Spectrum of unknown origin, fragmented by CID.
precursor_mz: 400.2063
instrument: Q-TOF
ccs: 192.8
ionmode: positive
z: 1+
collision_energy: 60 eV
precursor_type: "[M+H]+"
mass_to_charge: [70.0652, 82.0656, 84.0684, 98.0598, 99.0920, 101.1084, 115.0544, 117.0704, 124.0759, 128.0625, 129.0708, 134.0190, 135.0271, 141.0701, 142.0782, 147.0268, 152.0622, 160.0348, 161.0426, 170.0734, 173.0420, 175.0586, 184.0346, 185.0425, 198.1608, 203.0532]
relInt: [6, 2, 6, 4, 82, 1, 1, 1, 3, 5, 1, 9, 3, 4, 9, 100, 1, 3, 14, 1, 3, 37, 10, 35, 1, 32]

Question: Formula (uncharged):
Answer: C22H29N3O2S
Question: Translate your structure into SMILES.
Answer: O=C(CCCc1csc2ccccc12)N1CCN(CC(=O)N2CCCC2)CC1
